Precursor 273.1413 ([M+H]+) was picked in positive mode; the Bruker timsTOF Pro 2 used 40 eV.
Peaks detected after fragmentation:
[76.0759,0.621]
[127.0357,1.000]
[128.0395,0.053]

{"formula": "C13H18F2N2O2", "fragments": "127.0357 C7H5F2+, 76.0759 C3H10NO+", "smiles": "CC(CO)NC(=O)NCC(C)c1ccc(F)c(F)c1"}
